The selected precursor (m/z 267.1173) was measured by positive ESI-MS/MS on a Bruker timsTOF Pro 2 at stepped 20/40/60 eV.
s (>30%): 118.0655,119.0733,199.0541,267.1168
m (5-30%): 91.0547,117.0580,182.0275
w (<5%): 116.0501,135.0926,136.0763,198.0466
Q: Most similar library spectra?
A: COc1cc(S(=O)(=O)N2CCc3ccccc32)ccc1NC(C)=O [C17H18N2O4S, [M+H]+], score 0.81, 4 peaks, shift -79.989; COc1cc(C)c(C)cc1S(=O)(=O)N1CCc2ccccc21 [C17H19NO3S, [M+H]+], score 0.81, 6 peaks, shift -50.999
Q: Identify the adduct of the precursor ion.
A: [M+H]+
Q: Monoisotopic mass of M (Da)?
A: 266.1089
Q: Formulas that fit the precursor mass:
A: C11H23O3PS (-2.0 ppm), C13H15F5 (+2.4 ppm), C13H18N2O2S (+4.2 ppm), C8H16F2N6S (-9.4 ppm); 20 CHNOPSFCl formulas within 10 ppm
Q: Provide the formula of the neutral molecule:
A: C13H18N2O2S
Q: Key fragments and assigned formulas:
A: 199.0541 C8H11N2O2S+, 182.0275 C8H8NO2S+, 119.0733 C8H9N+, 118.0655 C8H8N+, 117.0580 C8H7N+, 91.0547 C7H7+
Q: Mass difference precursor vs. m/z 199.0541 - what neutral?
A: C5H8
Q: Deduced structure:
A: C1Cc2ccc(S(N)(=O)=O)cc2N1CC1CCC1
Q: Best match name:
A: 1-(cyclobutylmethyl)-2,3-dihydro-1H-indole-6-sulfonamide
